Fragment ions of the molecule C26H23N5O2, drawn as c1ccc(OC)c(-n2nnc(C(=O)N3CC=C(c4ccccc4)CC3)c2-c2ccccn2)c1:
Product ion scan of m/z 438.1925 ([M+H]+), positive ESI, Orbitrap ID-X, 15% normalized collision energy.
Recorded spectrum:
BEGIN PEAKS
143.0855[6] C11H11+
158.0966[2] C11H12N+
225.1024[3]
236.0582[10]
251.0817[14]
253.0971[17]
279.0880[14] C15H11N4O2+
280.1078[2]
287.1179[2]
296.1147[3] C15H14N5O2+
308.1144[4] C16H14N5O2+
410.1859[3]
438.1922[100] C26H24N5O2+
END PEAKS
